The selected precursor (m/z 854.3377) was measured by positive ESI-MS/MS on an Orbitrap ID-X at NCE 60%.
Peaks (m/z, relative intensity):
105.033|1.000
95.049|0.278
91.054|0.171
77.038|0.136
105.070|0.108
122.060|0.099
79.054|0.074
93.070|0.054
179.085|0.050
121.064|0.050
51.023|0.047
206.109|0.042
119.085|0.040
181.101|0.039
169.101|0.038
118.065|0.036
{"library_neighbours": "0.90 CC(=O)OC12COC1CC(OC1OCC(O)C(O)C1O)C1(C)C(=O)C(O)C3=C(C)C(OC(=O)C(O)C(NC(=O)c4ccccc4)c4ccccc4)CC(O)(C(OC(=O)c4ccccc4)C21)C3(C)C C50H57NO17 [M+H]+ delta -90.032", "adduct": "[M+H]+", "formula": "C47H51NO14", "fragments": "105.033 C7H5O+, 95.049 C6H7O+, 91.054 C7H7+", "class": "Lipids and lipid-like molecules > Prenol lipids > Diterpenoids", "smiles": "CC(=O)OC1C(=O)C2(C)C(O)CC3OCC3(OC(C)=O)C2C(OC(=O)c2ccccc2)C2(O)CC(OC(=O)C(O)C(NC(=O)c3ccccc3)c3ccccc3)C(C)=C1C2(C)C", "reported_from": "Taxus cuspidata, Taxus baccata, Taxus brevifolia and others"}
